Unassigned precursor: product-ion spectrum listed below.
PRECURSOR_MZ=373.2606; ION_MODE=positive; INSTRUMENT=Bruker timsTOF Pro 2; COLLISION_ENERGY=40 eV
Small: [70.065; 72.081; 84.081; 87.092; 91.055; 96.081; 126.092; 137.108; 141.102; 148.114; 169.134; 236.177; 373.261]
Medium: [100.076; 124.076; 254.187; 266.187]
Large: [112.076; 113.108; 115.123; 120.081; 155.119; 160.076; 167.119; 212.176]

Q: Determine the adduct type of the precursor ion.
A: [M+H]+
Q: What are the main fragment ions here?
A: 160.076 C10H10NO+, 155.119 C8H15N2O+, 115.123 C6H15N2+, 113.108 C6H13N2+, 112.076 C6H10NO+
Q: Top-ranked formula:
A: C21H32N4O2
Q: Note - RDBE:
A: 8
Q: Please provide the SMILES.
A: Cc1ccccc1NCCC(=O)N1CCCN(CC(=O)N2CCCC2)CC1
Q: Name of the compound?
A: 3-[(2-methylphenyl)amino]-1-{4-[2-oxo-2-(pyrrolidin-1-yl)ethyl]-1,4-diazepan-1-yl}propan-1-one
